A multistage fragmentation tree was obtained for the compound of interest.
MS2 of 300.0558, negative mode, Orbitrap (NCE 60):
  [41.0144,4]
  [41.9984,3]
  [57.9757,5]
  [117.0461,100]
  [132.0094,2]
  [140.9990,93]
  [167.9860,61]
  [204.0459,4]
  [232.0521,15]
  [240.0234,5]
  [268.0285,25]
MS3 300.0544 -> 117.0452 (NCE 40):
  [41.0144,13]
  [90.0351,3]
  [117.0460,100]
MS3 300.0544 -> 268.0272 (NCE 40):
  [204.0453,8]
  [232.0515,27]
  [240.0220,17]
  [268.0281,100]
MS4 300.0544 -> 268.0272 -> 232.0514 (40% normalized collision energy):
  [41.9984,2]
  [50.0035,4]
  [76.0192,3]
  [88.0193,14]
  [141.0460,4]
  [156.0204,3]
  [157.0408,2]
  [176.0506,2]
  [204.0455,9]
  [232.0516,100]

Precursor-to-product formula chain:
C15H11ClN3O2- -(C8H6ClNO2)-> C7H5N2-
C15H11ClN3O2- -(CH4O)-> C14H7ClN3O- -(ClH)-> C14H6N3O-
- What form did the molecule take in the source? [M-H]-
- Determine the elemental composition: C15H12ClN3O2
- Output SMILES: COc1ccc(Cl)cc1NC(=O)c1n[nH]c2ccccc12
